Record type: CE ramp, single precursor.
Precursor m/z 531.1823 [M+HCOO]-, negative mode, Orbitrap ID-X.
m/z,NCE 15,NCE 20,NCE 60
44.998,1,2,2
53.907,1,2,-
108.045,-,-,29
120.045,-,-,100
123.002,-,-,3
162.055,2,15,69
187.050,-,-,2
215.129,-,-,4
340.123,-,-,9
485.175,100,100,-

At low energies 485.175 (C26H25N6O2S-) dominates the spectrum; 120.045 (C7H6NO-) does so at high energies.
1. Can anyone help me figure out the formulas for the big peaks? 485.175 C26H25N6O2S-; 120.045 C7H6NO-; 108.045 C6H6NO-
2. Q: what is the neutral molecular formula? C26H26N6O2S
3. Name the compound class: Organoheterocyclic compounds > Diazinanes > Piperazines
4. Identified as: Olmutinib
5. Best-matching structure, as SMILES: C=CC(=O)Nc1cccc(Oc2nc(Nc3ccc(N4CCN(C)CC4)cc3)nc3ccsc23)c1
